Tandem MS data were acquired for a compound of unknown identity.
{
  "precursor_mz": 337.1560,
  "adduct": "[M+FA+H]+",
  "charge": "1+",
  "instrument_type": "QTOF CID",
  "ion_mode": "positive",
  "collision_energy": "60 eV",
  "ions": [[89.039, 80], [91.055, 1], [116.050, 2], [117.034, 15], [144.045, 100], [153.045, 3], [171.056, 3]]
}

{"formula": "C16H19FN2O2", "name": "[(2S,4S)-4-fluoro-1-{[5-(4-methylphenyl)-1,3-oxazol-2-yl]methyl}pyrrolidin-2-yl]methanol", "smiles": "Cc1ccc(-c2cnc(CN3CC(F)CC3CO)o2)cc1"}
